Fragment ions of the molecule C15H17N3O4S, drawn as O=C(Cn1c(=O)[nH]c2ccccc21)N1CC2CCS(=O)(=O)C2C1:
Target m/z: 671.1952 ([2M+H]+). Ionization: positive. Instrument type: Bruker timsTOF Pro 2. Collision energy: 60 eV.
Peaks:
147.0565 (100, C8H7N2O+), 148.0723 (3), 162.0509 (3), 162.0580 (6, C6H12NO2S+), 162.0722 (7), 164.0540 (2), 175.0517 (27, C9H7N2O2+)
Collision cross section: 246.3
